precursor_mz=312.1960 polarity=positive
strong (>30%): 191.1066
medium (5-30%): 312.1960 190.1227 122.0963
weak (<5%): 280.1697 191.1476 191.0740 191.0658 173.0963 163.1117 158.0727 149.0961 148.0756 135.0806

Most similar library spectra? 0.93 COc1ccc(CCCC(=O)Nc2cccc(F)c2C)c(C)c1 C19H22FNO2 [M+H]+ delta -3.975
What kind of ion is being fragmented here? [M+H]+
Monoisotopic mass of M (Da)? 311.1885
Formula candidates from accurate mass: C11H27FN5O2P (+0.3 ppm), C20H25NO2 (+0.6 ppm), C10H23F2N7O2 (+1.9 ppm), C15H28F3NS (-2.4 ppm), C15H25F4NO (+4.8 ppm); 11 CHNOPSFCl formulas within 5 ppm
Chemical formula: C20H25NO2
Structure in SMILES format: c1cc(CCCC(=O)Nc2cc(C)ccc2C)cc(C)c1OC
Which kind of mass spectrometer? Orbitrap ID-X
CE: 20% (normalized)
